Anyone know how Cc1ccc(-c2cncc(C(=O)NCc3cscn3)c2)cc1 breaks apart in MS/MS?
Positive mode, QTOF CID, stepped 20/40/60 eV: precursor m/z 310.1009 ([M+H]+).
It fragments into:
{"peaks": [[98.006,0.21,"C4H4NS+"],[115.055,0.21],[141.070,0.25],[142.069,0.06],[152.052,0.04],[153.058,0.17,"C11H7N+"],[166.066,0.05,"C12H8N+"],[167.073,0.53,"C12H9N+"],[168.082,1.00,"C12H10N+"],[196.077,0.85,"C13H10NO+"],[292.091,0.05,"C17H14N3S+"],[310.102,0.69,"C17H16N3OS+"]]}
CCS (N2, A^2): 181.3
